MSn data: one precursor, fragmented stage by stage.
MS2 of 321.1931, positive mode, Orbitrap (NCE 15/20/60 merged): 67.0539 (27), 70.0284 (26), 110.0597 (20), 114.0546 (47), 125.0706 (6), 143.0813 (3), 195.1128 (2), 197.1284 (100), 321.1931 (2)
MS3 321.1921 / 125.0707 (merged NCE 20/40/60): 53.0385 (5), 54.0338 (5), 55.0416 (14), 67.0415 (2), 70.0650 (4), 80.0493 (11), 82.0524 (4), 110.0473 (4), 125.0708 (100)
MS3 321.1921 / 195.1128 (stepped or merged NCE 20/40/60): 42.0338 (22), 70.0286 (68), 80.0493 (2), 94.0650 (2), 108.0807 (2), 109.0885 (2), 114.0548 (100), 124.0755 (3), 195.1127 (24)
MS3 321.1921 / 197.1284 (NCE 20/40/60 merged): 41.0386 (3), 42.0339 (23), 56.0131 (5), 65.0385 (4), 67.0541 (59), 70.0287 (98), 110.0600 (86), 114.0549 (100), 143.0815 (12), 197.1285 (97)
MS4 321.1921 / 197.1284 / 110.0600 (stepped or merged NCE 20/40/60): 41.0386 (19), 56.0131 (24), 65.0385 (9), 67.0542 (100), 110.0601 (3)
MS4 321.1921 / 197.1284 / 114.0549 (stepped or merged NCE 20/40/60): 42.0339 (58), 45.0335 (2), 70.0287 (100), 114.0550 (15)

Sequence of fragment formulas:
C16H25N4O3+, minus C10H16N2O2 gives C6H9N2O+
C16H25N4O3+, minus C6H10N2O gives C10H15N2O2+
C16H25N4O3+, minus C6H8N2O gives C10H17N2O2+, minus C4H9NO gives C6H8NO+
C16H25N4O3+, minus C6H8N2O gives C10H17N2O2+, minus C5H9N gives C5H8NO2+
Question: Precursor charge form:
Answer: [M+H]+
Question: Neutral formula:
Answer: C16H24N4O3
Question: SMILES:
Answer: CCc1cnc(OC2CCN(C(=O)N3CCOCC3)CC2)nc1
